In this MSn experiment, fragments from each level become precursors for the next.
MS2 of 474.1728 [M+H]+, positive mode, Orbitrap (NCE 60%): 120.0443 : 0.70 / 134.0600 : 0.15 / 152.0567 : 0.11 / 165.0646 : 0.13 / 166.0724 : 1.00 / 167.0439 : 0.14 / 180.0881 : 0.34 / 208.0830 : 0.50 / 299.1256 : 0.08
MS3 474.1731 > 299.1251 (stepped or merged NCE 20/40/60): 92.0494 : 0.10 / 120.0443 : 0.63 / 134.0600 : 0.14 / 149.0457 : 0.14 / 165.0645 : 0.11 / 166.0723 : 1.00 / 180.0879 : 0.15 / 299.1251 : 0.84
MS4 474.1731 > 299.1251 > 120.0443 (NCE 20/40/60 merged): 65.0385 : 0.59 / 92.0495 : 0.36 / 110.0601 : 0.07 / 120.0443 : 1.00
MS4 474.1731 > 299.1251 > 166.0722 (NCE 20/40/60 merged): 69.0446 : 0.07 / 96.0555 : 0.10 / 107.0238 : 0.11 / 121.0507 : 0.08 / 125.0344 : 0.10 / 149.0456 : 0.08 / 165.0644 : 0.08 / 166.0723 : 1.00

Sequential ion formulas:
C20H24N7O7+ -(C6H9NO5)-> C14H15N6O2+ -(C7H9N5O)-> C7H6NO+
C20H24N7O7+ -(C6H9NO5)-> C14H15N6O2+ -(C8H7NO)-> C6H8N5O+
1. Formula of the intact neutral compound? C20H23N7O7
2. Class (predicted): Pteridines and derivatives / Pterins and derivatives
3. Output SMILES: Nc1nc(=O)c2c([nH]1)NCC(CNc1ccc(C(=O)NC(CCC(=O)O)C(=O)O)cc1)N2C=O
4. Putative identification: Calcium levofolinate
